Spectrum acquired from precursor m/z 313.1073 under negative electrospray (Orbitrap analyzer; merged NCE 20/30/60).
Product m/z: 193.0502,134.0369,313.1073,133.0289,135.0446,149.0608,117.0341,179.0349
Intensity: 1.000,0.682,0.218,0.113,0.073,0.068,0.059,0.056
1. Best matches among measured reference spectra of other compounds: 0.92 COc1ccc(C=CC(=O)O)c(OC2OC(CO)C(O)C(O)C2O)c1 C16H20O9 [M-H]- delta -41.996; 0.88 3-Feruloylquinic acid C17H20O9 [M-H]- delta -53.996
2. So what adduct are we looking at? [M-H]-
3. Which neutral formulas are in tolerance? C10H22N2O7S (-0.6 ppm), C18H18O5 (-2.7 ppm), C9H17F3N6OS (+2.9 ppm), C11H23FN2O3S2 (+3.7 ppm), C11H23O8P (+4.8 ppm); 23 CHNOPSFCl formulas within 5 ppm
4. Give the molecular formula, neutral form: C18H18O5
5. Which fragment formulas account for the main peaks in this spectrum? 193.0502 C10H9O4-; 149.0608 C9H9O2-; 135.0446 C8H7O2-; 134.0369 C8H6O2-; 133.0289 C8H5O2-
6. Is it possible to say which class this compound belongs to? Phenylpropanoids and polyketides / Cinnamic acids and derivatives
7. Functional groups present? ester; phenol; methoxy; benzene ring
8. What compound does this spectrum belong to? p-Hydroxyphenethyl trans-ferulate
9. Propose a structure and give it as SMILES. COc1cc(C=CC(=O)OCCc2ccc(O)cc2)ccc1O
10. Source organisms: Angelica sinensis, Angelica gigas, Angelica ursina and others
